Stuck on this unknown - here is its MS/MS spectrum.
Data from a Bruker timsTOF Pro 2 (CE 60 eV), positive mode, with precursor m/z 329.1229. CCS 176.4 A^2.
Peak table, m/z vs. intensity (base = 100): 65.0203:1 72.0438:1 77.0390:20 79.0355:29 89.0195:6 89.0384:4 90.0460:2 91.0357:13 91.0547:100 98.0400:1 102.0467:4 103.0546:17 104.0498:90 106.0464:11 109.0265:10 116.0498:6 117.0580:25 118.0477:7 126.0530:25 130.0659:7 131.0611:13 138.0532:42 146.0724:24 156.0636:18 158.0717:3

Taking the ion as [M+H]+, the neutral mass is 329.1229 - 1.0073 = 328.1156 Da.
Accurate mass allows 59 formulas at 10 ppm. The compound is C14H15F3N4O2 (+2.8 ppm, 8 rings plus double bonds).
Fragment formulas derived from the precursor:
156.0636 C5H9F3NO+, loss of C9H7N3O
138.0532 C5H7F3N+, loss of C9H9N3O2
126.0530 C4H7F3N+, loss of C10H9N3O2
118.0477 C5H6F2N+, loss of C9H10FN3O2
109.0265 C4H4F3+, loss of C10H12N4O2
106.0464 C4H6F2N+, loss of C10H10FN3O2
91.0357 C4H5F2+, loss of C10H11FN4O2
79.0355 C3H5F2+, loss of C11H11FN4O2
77.0390 C6H5+, loss of C8H11F3N4O2; phenyl
Interpreted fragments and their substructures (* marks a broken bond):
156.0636 *C(=O)NCC(*)(C)C(F)(F)F
126.0530 *NCC(*)(C)C(F)(F)F
109.0265 *CC(*)(C)C(F)(F)F
77.0390 *c1ccccc1
Matched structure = 2-(4-phenyl-1H-1,2,3-triazol-1-yl)-N-(3,3,3-trifluoro-2-hydroxy-2-methylpropyl)acetamide, C14H15F3N4O2, CC(O)(CNC(=O)Cn1cc(-c2ccccc2)nn1)C(F)(F)F
